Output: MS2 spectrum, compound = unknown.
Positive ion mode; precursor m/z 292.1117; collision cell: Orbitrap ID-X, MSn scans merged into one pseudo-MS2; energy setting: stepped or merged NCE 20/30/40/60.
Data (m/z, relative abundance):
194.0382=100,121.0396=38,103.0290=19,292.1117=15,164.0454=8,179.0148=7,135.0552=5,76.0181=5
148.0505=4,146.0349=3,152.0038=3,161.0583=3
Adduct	[M+H]+
Neutral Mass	291.1041
Fragments	194.0382 C8H8N3OS+; 179.0148 C7H5N3OS+; 148.0505 C7H6N3O+; 146.0349 C7H4N3O+
Formula	C14H17N3O2S
Rdbe	8
Groups	alcohol, thioether, pyridine, pyrimidine
Smiles	CSc1ncc2ccc(=O)n(C3CCCC3(C)O)c2n1
